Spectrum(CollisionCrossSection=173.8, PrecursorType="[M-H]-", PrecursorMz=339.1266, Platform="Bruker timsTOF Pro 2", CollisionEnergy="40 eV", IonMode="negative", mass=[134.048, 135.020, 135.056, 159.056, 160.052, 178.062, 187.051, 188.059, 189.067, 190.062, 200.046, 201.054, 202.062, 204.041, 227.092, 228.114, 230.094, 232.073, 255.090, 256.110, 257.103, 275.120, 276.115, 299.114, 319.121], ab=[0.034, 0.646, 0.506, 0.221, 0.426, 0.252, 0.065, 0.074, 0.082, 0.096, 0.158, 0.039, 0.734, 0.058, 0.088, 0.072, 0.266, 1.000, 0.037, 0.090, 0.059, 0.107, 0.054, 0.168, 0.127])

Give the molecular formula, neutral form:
C15H18F2N4O3
Report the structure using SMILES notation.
FC1(F)CN(C(=O)c2cc(=O)[nH]c(C3CC3)n2)CCCCNC1=O
